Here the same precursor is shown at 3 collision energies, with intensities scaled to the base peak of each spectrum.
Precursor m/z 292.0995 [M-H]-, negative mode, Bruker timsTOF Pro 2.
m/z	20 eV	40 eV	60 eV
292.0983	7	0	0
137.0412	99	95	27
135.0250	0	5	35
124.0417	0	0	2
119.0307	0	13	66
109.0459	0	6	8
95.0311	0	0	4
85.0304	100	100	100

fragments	137.0412 C8H6FO-, 135.0250 C8H4FO-, 119.0307 C8H4F-, 85.0304 C4H5O2-
formula	C15H16FNO4
smiles	O=C(O)C1(C(=O)N2CCOC(c3ccc(F)cc3)C2)CC1
